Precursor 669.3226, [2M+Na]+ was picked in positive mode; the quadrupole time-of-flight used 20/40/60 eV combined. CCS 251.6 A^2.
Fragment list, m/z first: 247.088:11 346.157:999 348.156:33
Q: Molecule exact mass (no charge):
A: 323.1667
Q: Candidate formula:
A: C16H25N3O2S
Q: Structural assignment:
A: C(C)(C)CNC(=O)N1CCCC(CC(=O)Nc2ccsc2)C1
